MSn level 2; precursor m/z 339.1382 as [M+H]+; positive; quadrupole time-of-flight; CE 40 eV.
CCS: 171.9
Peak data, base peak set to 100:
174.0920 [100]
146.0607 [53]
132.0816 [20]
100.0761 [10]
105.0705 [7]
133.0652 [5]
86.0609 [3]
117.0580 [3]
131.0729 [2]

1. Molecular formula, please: C16H22N2O4S
2. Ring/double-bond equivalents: 7
3. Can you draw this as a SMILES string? CC(=O)N1CCCc2ccc(S(=O)(=O)N3CCOCC3C)cc21
